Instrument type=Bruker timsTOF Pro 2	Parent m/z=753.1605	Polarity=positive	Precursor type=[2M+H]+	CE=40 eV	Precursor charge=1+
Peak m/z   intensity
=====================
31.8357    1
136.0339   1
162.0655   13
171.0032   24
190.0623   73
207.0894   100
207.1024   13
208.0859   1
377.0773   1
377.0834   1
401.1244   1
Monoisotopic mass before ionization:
376.0761
What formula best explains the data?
C17H17ClN4O2S
What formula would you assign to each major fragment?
171.0032 C8H8ClS+, 162.0655 C8H8N3O+
Calculate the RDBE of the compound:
11
Resolved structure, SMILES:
Cc1[nH]c2ccnn2c(=O)c1CC(=O)NC1CCCc2sc(Cl)cc21
